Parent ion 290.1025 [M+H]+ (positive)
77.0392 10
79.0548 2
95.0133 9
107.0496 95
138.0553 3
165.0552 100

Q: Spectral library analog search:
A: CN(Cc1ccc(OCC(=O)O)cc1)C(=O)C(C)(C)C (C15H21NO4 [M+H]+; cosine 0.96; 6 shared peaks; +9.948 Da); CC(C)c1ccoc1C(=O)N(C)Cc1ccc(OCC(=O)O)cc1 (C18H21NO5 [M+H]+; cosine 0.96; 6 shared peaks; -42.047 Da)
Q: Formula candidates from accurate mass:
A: C15H15NO5 (+0.7 ppm), C6H14F3N7OS (+6.8 ppm), C8H20FN3O3S2 (+7.7 ppm), C8H20NO8P (+8.9 ppm); 35 CHNOPSFCl formulas within 10 ppm
Q: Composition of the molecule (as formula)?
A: C15H15NO5
Q: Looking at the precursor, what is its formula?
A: C15H16NO5+
Q: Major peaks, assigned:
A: 165.0552 C9H9O3+; 138.0553 C7H8NO2+; 107.0496 C7H7O+; 95.0133 C5H3O2+; 77.0392 C6H5+
Q: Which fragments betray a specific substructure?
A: 107.0496 = hydroxybenzyl, 77.0392 = phenyl
Q: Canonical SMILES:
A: CN(Cc1ccc(OCC(=O)O)cc1)C(=O)c1ccco1
Q: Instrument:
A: Bruker timsTOF Pro 2
Q: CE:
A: stepped 20/40/60 eV
Q: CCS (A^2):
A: 168.2
